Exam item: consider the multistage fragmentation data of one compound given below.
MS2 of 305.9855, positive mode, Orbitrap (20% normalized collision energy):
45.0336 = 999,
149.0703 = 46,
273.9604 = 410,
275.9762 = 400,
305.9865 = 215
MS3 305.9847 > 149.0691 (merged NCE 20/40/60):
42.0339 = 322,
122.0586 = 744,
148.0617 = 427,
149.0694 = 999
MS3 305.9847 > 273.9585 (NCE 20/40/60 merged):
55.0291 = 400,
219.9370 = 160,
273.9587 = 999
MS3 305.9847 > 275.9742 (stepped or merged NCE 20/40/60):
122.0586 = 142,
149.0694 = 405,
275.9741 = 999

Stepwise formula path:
C7H9IN5O+ -(CH2IO)-> C6H7N5+
C7H9IN5O+ -(CH4O)-> C6H5IN5+
C7H9IN5O+ -(CH2O)-> C6H7IN5+
1. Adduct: [M+H]+
2. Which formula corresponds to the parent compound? C7H8IN5O
3. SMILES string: COCn1ncnc1-n1cc(I)cn1
